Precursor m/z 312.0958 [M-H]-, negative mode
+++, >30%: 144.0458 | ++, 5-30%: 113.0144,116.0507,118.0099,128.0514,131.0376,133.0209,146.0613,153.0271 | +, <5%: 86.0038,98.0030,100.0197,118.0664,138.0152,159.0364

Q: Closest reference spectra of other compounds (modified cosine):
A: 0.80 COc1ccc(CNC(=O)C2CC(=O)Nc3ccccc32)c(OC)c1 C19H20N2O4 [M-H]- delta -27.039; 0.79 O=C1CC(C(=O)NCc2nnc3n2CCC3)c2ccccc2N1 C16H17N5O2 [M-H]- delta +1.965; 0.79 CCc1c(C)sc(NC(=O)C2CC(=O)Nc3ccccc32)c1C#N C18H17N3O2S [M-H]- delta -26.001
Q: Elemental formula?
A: C17H13F2N3O
Q: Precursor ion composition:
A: C17H12F2N3O-
Q: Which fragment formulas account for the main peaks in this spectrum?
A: 153.0271 C7H3F2N2-, 144.0458 C9H6NO-, 116.0507 C8H6N-
Q: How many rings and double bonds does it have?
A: 12
Q: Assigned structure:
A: N#Cc1cc(F)c(NCC2CC(=O)Nc3ccccc32)c(F)c1
Q: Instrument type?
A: Bruker timsTOF Pro 2
Q: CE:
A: 60 eV
Q: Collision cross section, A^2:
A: 170.8
